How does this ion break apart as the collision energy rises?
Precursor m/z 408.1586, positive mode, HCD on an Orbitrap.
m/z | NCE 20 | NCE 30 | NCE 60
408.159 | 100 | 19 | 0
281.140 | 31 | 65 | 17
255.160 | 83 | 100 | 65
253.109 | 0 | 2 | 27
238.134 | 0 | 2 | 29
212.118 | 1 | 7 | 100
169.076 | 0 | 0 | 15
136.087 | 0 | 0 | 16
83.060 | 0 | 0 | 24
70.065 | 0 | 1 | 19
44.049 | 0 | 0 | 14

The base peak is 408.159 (C22H23ClN5O+) when the collision energy is low and 212.118 (C13H14N3+) when it is high.
By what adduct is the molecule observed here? [M+H]+
Molecular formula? C22H22ClN5O
Please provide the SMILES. Cc1ccccc1-c1ccc(N2CCN(C(=O)Nc3ccccc3Cl)CC2)nn1
